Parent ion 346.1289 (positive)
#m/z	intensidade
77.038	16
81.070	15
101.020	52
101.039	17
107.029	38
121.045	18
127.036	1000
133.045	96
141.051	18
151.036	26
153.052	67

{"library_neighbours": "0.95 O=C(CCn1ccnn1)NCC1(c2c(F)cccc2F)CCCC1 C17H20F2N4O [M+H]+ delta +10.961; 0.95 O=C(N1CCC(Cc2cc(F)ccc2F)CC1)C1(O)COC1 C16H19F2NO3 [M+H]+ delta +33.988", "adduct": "[M+H]+", "formula": "C16H21F2NO3S", "precursor_ion": "C16H22F2NO3S+", "fragments": "153.052 C9H7F2+; 127.036 C7H5F2+; 107.029 C7H4F+", "smiles": "c1(F)cccc(F)c1C1(CNC(=O)CS(=O)(=O)CC)CCCC1", "instrument": "Bruker timsTOF Pro 2", "collision_energy": "60 eV", "ccs": "174.6"}
